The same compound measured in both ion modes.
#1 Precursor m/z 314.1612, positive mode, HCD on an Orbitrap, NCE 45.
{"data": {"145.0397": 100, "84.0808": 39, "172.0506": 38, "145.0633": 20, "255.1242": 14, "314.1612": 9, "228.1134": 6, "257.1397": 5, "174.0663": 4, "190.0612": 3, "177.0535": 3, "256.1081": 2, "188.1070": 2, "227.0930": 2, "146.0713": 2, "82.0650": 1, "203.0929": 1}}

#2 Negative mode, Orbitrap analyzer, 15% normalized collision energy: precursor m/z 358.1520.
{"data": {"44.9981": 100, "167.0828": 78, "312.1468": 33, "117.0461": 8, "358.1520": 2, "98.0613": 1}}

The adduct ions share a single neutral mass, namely 313.1539 from 314.1612 as [M+H]+; 313.1538 from 358.1520 as [M+HCOO]-.
Question: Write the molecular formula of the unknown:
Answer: C16H19N5O2
Question: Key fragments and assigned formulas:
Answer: from the [M+HCOO]- precursor, 312.1468 C16H18N5O2-, 167.0828 C8H11N2O2-, 117.0461 C7H5N2-
Question: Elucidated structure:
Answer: CNC(=O)C1CCCCN1C(=O)c1ccc(-n2cnnc2)cc1
